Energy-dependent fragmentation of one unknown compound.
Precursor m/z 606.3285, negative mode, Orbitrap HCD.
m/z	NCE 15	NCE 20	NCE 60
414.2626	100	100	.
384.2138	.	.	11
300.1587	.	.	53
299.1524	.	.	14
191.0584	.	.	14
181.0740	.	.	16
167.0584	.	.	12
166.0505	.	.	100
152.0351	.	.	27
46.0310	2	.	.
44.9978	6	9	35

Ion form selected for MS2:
[M+HCOO]-
Dominant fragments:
300.1587 C18H22NO3-; 299.1524 C18H21NO3-; 191.0584 C10H9NO3-; 181.0740 C9H11NO3-; 167.0584 C8H9NO3-; 166.0505 C8H8NO3-; 44.9978 CHO2-
What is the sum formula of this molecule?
C31H47NO8
Identify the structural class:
Lipids and lipid-like molecules > Prenol lipids > Sesquiterpenoids
Write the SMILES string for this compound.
C(=C(C)C=CCC(C)=CCc1nc(OC)c(OC)c(OC2OC(C)C(O)C(O)C2O)c1C)C(C)C(O)C(C)=CC
Which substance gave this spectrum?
3'-Deoxytalopiericidin A1
